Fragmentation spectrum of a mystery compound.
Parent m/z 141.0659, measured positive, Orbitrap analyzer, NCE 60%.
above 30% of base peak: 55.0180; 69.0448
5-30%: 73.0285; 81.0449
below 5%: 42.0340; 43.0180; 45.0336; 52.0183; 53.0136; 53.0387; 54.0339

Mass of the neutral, [M+H]+ basis: 141.0659 - 1.0073 = 140.0586 Da
Which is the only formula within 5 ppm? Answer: C6H8N2O2 (+0.3 ppm, RDBE 4).
Sub-formulas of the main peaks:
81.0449 C4H5N2+, loss of acetic acid (C2H4O2)
73.0285 C3H5O2+, loss of C3H4N2
69.0448 C3H5N2+, loss of C3H4O2
55.0180 C3H3O+, loss of C3H6N2O
45.0336 C2H5O+, loss of C4H4N2O
43.0180 C2H3O+, loss of C4H6N2O
Substructure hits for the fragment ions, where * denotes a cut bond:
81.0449 *Cn1cccn1
73.0285 *CCC(=O)O
69.0448 *n1cccn1
55.0180 *CCC(*)=O
Annotation: O=C(O)CCn1cccn1, C6H8N2O2
